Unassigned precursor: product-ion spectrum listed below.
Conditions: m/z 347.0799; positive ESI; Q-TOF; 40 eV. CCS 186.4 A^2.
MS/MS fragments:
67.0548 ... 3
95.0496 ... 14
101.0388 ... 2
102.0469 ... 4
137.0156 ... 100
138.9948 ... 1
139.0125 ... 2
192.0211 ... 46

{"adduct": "[M+H]+", "formula": "C17H15ClN2O4", "groups": "imide, carbamate, benzene ring, aryl chloride", "smiles": "O=C1OC2(CCCC2)C(=O)N1Cc1ncc(-c2cccc(Cl)c2)o1"}
